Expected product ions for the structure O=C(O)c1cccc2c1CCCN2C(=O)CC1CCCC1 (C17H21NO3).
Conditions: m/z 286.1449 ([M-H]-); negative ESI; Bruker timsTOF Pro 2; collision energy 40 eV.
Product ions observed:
103.0557 4
109.0664 13
115.0559 6
116.0512 2
126.0916 4
128.0511 9
130.0660 13
132.0823 19
242.1555 100
CCS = 176.4
